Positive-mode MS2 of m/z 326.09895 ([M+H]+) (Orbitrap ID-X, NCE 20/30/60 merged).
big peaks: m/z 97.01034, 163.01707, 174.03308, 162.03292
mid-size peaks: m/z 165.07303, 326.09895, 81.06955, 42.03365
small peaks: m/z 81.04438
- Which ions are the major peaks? 174.03308 C5H8N3O2S+, 165.07303 C10H13S+, 162.03292 C4H8N3O2S+, 97.01034 C5H5S+, 81.06955 C6H9+
- Candidate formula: C14H19N3O2S2
- Identify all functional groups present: sulfonamide, thiophene, imidazole
- Any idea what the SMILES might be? Cn1cnc(S(=O)(=O)NCC2(c3cccs3)CCCC2)c1
